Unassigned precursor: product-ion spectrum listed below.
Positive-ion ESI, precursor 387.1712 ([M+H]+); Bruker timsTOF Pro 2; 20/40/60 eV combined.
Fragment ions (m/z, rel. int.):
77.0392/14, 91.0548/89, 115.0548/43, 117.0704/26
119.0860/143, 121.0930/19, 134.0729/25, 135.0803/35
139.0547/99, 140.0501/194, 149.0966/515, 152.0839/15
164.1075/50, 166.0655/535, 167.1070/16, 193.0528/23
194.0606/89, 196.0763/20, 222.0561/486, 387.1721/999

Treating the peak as [M+H]+ leaves a neutral of 387.1712 - 1.0073 = 386.1639 Da.
There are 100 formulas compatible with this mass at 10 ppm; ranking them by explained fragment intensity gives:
C21H23FN2O4 -0.7 ppm, 98%
C24H22N2O3 +2.3 ppm, 98%
C17H22N8OS +0.5 ppm, 97%
C11H21F3N8O4 +0.4 ppm, 83%
Fragment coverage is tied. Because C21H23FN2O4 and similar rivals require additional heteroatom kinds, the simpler C24H22N2O3 is chosen (+2.3 ppm; RDBE 15).
Major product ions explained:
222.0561 C14H8NO2+, loss of C10H15NO
194.0606 C13H8NO+, loss of C11H15NO2
166.0655 C12H8N+, loss of C12H15NO3
149.0966 C10H13O+, loss of C14H10N2O2
140.0501 C10H6N+, loss of C14H17NO3
139.0547 C11H7+, loss of C13H16N2O3
119.0860 C9H11+, loss of C15H12N2O3
Putative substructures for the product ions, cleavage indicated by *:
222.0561 *C(=O)c1cccc(Oc2ccc(C#N)cc2)c1
194.0606 *c1cccc(Oc2ccc(C#N)cc2)c1
149.0966 *c1c(C)cc(OC)c(C)c1C
119.0860 *c1cc(C)c(*)c(C)c1C
Match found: C24H22N2O3 / COc1cc(C)c(NC(=O)c2cccc(Oc3ccc(C#N)cc3)c2)c(C)c1C
